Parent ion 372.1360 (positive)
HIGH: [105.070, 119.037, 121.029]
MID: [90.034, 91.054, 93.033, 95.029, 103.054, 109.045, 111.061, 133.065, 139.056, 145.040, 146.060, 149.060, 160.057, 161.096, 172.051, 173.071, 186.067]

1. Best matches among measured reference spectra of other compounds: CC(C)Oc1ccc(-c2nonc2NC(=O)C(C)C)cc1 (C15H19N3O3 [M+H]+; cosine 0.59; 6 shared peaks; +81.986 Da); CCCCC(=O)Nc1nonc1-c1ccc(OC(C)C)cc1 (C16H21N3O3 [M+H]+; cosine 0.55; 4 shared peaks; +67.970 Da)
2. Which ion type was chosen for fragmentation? [M+H]+
3. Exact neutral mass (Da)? 371.1281
4. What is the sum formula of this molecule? C19H18FN3O4
5. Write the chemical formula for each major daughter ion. 172.051 C9H6N3O+; 109.045 C7H6F+; 105.070 C8H9+; 95.029 C6H4F+; 91.054 C7H7+
6. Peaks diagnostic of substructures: 109.045 = fluorobenzyl
7. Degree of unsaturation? 12
8. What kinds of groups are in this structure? amide; benzene ring; aryl fluoride
9. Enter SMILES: c1cccc(OC(C)C(=O)Nc2nonc2-c2ccc(OCC)cc2)c1F
10. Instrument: Bruker timsTOF Pro 2
11. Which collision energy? 60 eV
12. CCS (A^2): 185.1
